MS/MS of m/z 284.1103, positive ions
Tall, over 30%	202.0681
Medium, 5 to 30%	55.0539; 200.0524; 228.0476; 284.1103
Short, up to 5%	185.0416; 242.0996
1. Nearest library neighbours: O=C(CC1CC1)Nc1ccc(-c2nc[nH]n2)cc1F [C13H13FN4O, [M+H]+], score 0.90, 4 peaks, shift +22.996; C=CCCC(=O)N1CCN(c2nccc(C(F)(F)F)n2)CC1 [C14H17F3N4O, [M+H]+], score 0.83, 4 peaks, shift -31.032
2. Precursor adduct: [M+H-H2O]+
3. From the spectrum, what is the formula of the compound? C17H19NO2S
4. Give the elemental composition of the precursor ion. C17H18NOS+
5. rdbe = 9
6. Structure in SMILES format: O=C(CC1CC1)NCC(O)c1ccc(-c2cccs2)cc1
7. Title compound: 2-cyclopropyl-N-{2-hydroxy-2-[4-(thiophen-2-yl)phenyl]ethyl}acetamide
8. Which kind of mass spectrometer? Orbitrap ID-X
9. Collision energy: 20% (normalized)
